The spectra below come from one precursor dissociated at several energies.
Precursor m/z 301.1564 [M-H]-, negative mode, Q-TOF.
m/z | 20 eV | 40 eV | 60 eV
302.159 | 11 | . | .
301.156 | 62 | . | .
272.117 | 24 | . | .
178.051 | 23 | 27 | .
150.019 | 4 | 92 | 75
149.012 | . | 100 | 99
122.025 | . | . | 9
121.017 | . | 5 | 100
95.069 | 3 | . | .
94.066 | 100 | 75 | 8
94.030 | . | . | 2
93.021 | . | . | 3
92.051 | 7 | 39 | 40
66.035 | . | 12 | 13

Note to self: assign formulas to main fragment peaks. 272.117 C15H16N2O3-; 178.051 C9H8NO3-; 94.066 C6H8N-; 92.051 C6H6N-; 66.035 C4H4N-. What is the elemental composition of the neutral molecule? C17H22N2O3. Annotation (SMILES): CCOc1ccc(NC(=O)C2(C#N)CCCC2)cc1OCC.
